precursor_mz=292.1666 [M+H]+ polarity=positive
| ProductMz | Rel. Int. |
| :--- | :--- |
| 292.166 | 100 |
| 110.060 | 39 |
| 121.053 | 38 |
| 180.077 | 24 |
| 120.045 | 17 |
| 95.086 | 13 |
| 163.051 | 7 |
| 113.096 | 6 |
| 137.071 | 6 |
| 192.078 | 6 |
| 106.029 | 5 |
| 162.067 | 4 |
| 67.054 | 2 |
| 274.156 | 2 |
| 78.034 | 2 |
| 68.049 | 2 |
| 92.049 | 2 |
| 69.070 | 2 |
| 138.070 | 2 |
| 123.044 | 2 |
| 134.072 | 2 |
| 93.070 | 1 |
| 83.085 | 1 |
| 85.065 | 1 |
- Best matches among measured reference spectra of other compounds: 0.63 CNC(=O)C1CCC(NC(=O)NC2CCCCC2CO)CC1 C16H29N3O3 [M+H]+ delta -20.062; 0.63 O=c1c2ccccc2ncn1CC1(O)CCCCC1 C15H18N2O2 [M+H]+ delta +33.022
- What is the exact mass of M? 291.1583
- Possible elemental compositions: C13H26NO4P (-2.1 ppm), C15H21N3O3 (+3.5 ppm), C8H18FN9O2 (+8.8 ppm); 16 CHNOPSFCl formulas within 10 ppm
- Molecular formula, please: C15H21N3O3
- Fragment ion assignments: 180.077 C8H10N3O2+; 110.060 C6H8NO+; 95.086 C7H11+
- Translate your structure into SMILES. Cc1cc(-c2nnc(NCC3(C)CCOCC3)o2)c(C)o1
- MS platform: Bruker timsTOF Pro 2
- Energy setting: 20/40/60 eV combined
- Collision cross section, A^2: 173.2
